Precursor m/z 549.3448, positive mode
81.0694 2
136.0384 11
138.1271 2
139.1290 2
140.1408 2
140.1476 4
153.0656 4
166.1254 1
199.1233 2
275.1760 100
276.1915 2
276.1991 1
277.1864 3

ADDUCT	[2M+H]+
NEUTRAL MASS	274.1681
FORMULA	C16H22N2O2
GROUPS	amide, pyridine, pyrrolidine
SMILES	Cc1cc(=O)[nH]cc1C(=O)N1C(C)CC2CCCCC21
INSTRUMENT	Bruker timsTOF Pro 2
COLLISION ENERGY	stepped 20/40/60 eV
CCS	237.1
